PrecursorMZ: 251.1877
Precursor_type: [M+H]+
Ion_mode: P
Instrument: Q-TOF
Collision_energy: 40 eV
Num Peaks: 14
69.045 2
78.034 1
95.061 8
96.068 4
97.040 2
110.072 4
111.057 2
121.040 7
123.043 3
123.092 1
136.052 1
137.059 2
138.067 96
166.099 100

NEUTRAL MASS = 250.1794
FORMULA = C13H22N4O
RDBE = 5
GROUPS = urea, pyrazole
SMILES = CCN(C(=O)Nc1c(C)nn(CC)c1C)C1CC1
